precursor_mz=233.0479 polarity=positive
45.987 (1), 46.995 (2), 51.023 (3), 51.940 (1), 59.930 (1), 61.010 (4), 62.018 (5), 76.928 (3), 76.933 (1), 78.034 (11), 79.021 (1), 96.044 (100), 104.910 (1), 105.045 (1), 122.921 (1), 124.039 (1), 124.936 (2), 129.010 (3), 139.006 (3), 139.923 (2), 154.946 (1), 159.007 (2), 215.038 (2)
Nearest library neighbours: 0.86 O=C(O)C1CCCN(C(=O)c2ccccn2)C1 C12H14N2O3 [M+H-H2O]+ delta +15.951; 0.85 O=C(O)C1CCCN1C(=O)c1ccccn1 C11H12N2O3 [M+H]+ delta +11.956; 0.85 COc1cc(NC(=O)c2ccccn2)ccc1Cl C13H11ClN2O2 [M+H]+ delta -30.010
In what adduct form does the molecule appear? [M+H]+
Based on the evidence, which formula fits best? C12H9ClN2O
Ontology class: Anilides
Annotation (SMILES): O=C(Nc1cccc(Cl)c1)c1ccccn1
What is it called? 2-picolinic-acid 3-chloroaniline
Which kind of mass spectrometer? Orbitrap ID-X
Energy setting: NCE 60
